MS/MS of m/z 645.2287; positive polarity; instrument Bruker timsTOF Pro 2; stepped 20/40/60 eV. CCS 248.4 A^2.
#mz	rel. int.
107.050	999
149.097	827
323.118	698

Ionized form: [2M+H]+
Neutral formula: C14H18N4O3S
Formula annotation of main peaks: 149.097 C10H13O+; 107.050 C7H7O+
What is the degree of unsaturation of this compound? 8
Best-matching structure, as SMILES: CC(C)Oc1ccc(CNC(=O)CSc2n[nH]c(=O)[nH]2)cc1
